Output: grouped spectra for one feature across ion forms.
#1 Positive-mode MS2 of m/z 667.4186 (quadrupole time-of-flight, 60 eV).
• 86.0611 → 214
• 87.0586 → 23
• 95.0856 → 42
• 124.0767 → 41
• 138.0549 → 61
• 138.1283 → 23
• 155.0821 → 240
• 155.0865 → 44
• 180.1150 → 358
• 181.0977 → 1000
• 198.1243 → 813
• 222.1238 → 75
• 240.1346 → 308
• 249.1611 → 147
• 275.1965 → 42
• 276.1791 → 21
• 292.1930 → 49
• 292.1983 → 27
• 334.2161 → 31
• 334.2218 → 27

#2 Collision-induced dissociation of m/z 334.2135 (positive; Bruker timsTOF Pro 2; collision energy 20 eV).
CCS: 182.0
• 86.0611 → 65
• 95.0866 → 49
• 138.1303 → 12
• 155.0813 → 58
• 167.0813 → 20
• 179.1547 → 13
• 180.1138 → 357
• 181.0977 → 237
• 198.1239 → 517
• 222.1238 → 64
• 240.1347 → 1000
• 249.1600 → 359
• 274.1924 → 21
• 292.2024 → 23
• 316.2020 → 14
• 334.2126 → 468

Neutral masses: 333.2057 from 667.4186 as [2M+H]+, 333.2062 from 334.2135 as [M+H]+.
formula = C18H27N3O3
fragments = from the [M+H]+ precursor, 249.1600 C14H21N2O2+; 240.1347 C11H18N3O3+; 181.0977 C9H13N2O2+; 180.1138 C9H14N3O+; 86.0611 C4H8NO+
smiles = CC(=O)N1CCN(C(=O)c2cc(C(C)C)on2)CC12CCCCC2
